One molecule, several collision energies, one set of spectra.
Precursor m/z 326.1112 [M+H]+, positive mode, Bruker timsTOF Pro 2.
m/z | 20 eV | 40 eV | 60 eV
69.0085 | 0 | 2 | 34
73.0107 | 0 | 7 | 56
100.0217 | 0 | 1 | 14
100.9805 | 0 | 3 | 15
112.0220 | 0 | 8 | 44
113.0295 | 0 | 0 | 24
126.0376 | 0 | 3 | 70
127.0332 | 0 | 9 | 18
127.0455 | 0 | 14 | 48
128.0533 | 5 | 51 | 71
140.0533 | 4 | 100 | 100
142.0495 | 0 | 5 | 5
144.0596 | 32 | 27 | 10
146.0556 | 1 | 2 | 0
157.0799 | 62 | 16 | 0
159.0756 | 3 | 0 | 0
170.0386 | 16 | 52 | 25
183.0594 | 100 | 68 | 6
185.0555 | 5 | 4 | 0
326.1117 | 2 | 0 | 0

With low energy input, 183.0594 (C8H11N2OS+) is the prominent product ion; with high energy input, 140.0533 (C7H10NS+) is.
Fragments	183.0594 C8H11N2OS+; 170.0386 C6H8N3OS+; 157.0799 C7H13N2S+; 144.0596 C5H10N3S+; 140.0533 C7H10NS+; 128.0533 C6H10NS+; 127.0455 C6H9NS+; 127.0332 C5H7N2S+
Formula	C13H19N5OS2
Smiles	CCCc1nnc(NC(=O)NCC(C)c2ncc(C)s2)s1
